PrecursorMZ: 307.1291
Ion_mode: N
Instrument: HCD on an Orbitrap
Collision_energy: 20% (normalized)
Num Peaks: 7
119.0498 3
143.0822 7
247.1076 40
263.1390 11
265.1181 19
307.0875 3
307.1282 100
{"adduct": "[M-H]-", "formula": "C15H20N2O5", "precursor_ion": "C15H19N2O5-", "fragments": "265.1181 C13H17N2O4-; 263.1390 C14H19N2O3-; 247.1076 C13H15N2O3-; 143.0822 C6H11N2O2-; 119.0498 C8H7O-", "class": "Benzenoids > Phenols > 1-hydroxy-2-unsubstituted benzenoids", "groups": "carboxylic acid, amide, phenol, benzene ring", "smiles": "CC(=O)NC(CCC(=O)O)C(=O)NCCc1ccc(O)cc1"}
